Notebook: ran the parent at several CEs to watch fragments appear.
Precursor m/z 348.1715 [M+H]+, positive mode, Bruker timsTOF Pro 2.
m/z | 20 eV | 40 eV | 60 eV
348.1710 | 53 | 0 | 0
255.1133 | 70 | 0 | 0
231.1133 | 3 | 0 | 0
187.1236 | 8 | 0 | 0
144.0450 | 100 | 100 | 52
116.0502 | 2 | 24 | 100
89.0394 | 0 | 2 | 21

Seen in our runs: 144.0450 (C9H6NO+) tops the low-energy scan, 116.0502 (C8H6N+) tops the high-energy scan.
Fragment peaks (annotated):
255.1133 C15H15N2O2+, 144.0450 C9H6NO+, 116.0502 C8H6N+
Formula:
C21H21N3O2
Proposed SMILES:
O=C(Nc1ccccc1)C1CCCN(C(=O)c2cc3ccccn3c2)C1
